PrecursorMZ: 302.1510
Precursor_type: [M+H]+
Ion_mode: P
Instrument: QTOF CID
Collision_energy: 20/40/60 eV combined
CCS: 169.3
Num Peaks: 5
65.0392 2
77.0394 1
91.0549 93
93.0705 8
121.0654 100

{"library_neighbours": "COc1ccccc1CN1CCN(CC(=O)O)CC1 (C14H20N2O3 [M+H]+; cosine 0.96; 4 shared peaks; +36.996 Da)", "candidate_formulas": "C15H24ClNO3 (-2.5 ppm), C16H19N3O3 (+3.6 ppm), C11H20ClN7O (+6.4 ppm); 30 CHNOPSFCl formulas within 10 ppm", "formula": "C16H19N3O3", "fragments": "121.0654 C8H9O+; 93.0705 C7H9+; 91.0549 C7H7+", "smiles": "COc1ccccc1CN(CCO)C(=O)c1ccc(C)nn1"}
